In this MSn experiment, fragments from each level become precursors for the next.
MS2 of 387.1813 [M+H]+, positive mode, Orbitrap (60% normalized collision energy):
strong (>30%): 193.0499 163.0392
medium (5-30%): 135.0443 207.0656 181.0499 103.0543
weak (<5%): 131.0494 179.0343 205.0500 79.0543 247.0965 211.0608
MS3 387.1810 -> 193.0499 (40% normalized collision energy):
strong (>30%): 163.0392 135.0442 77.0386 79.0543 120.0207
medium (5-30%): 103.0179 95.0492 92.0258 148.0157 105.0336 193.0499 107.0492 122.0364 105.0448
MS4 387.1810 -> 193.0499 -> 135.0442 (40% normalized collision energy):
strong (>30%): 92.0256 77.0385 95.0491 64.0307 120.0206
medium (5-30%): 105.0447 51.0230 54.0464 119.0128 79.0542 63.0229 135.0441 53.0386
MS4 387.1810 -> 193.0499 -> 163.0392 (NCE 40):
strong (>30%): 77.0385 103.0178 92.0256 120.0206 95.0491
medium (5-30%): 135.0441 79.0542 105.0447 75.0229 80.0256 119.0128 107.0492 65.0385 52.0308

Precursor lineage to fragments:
C22H27O6+ -(C12H18O2)-> C10H9O4+ -(C2H2O2)-> C8H7O2+
C22H27O6+ -(C12H18O2)-> C10H9O4+ -(CH2O)-> C9H7O3+
Question: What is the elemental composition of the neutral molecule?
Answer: C22H26O6
Question: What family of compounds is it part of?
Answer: Flavans
Question: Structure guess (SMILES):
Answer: COc1cc(OC)c2c(c1CC(O)C(C)(C)O)OC(c1ccccc1)CC2=O
